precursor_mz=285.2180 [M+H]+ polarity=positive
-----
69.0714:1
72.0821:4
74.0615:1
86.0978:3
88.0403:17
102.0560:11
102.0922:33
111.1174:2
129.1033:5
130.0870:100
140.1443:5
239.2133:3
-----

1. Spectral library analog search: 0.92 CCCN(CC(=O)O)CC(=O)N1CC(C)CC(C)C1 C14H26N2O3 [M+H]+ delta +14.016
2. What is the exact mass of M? 284.2100
3. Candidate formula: C15H28N2O3
4. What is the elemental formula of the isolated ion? C15H29N2O3+
5. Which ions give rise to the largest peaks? 130.0870 C6H12NO2+; 102.0922 C5H12NO+; 88.0403 C3H6NO2+
6. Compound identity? 2-({[(2,3-dimethylcyclohexyl)carbamoyl]methyl}(propyl)amino)acetic acid
7. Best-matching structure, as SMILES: CCCN(CC(=O)O)CC(=O)NC1CCCC(C)C1C
8. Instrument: Bruker timsTOF Pro 2
9. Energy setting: 40 eV
10. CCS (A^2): 176.7
